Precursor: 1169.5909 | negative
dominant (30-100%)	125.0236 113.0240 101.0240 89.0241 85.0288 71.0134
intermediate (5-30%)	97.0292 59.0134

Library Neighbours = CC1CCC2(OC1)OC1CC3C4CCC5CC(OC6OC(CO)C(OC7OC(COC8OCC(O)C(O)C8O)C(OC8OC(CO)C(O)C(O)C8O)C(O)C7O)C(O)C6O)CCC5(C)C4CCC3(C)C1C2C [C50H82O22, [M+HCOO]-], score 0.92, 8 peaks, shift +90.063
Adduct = [M+HCOO]-
Neutral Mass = 1124.5979
Formula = C54H92O24
Precursor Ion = C55H93O26-
Diagnostic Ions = 113.0240 = hexuronic-acid or hexose ring fragment, 59.0134 = acetate or sugar cross-ring ion
Class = Steroids and steroid derivatives
Np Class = Terpenoids > Triterpenoids
Smiles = CC(CCC(OC1OC(COC2OC(CO)C(O)C(O)C2O)C(O)C(O)C1OC1OC(CO)C(O)C(O)C1O)C(C)(C)O)C1CCC2(C)C3CC=C4C(CCC(OC5OC(CO)C(O)C(O)C5O)C4(C)C)C3(C)C(O)CC12C
Name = Siamenoside I
Reported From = Siraitia siamensis, Siraitia grosvenorii
Instrument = Orbitrap ID-X
Collision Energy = stepped or merged NCE 15/20/60
